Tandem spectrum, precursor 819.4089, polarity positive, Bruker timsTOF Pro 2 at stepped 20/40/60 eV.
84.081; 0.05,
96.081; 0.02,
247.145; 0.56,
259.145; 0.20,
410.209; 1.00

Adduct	[2M+H]+
Formula	C23H27N3O4
Diagnostic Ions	84.081 = tetrahydropyridinium (piperidine type)
Smiles	COc1ccccc1NC(=O)CN1CCCCC1C(=O)Nc1ccc2c(c1)CCO2
